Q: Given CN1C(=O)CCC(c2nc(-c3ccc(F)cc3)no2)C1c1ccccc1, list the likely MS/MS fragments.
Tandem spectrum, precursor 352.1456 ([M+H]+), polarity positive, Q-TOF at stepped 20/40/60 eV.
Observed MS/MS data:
# Major
143.0497 / 185.0602 / 352.1463 [C20H19FN3O2+]
# Moderate
115.0549 / 128.0625 / 129.0704 [C10H9+] / 157.0653 [C11H9O+] / 321.1040 [C19H14FN2O2+]
CCS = 187.7
